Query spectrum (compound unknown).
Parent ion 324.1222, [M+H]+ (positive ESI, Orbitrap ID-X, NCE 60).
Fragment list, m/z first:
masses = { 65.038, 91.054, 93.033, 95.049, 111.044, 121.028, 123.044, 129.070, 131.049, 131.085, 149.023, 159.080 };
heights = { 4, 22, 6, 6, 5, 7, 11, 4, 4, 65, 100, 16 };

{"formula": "C19H17NO4", "smiles": "CC(Cc1cc2ccccc2o1)NC(=O)c1ccc2c(c1)OCO2"}
